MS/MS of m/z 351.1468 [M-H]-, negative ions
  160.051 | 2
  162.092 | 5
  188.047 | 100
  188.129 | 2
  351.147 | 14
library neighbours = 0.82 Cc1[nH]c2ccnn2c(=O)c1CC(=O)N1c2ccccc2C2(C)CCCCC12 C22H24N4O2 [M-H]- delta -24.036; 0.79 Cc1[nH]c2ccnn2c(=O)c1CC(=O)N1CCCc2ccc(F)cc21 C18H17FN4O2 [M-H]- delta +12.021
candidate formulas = C10H22FN8O3P (+1.2 ppm), C19H20N4O3 (+1.5 ppm), C11H21F5N4O3 (+2.0 ppm), C14H20F4N4O2 (+5.2 ppm), C24H20N2O (-9.9 ppm); 60 CHNOPSFCl formulas within 10 ppm
formula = C19H20N4O3
rdbe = 12
smiles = Cc1[nH]c2ccnn2c(=O)c1CC(=O)N1CCC(C)c2cccc(O)c21
instrument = Bruker timsTOF Pro 2
collision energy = 20 eV
ccs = 178.4
